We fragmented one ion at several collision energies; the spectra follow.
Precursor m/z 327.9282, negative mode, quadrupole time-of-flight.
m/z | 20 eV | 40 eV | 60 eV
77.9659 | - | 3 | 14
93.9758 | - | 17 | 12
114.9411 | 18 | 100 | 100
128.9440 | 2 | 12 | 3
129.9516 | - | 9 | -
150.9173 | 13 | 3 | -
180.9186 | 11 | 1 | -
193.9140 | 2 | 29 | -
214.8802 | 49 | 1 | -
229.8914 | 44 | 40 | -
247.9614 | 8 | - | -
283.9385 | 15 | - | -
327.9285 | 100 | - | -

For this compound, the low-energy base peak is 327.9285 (C9H8Cl2NO4S2-) and the high-energy base peak is 114.9411 (C4ClS-).
How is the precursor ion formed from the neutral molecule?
[M-H]-
Assigned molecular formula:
C9H9Cl2NO4S2
Output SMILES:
O=C(O)C1CC(NS(=O)(=O)c2cc(Cl)sc2Cl)C1
